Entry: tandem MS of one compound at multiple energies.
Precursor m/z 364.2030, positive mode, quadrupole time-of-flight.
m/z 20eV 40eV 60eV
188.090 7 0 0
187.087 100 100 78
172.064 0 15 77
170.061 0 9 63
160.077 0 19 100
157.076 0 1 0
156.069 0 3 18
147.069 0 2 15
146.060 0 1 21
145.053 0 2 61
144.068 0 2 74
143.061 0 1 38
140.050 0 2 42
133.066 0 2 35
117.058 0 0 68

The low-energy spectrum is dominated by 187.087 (C11H11N2O+), the high-energy spectrum by 160.077 (C10H10NO+).
1. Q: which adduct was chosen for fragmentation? [M+H]+
2. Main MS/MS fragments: 187.087 C11H11N2O+; 172.064 C10H8N2O+; 170.061 C11H8NO+; 160.077 C10H10NO+; 156.069 C10H8N2+; 147.069 C9H9NO+; 146.060 C9H8NO+; 145.053 C9H7NO+
3. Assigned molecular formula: C22H25N3O2
4. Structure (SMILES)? COc1ccc(-c2n[nH]cc2CNCC2CCOC2c2ccccc2)cc1
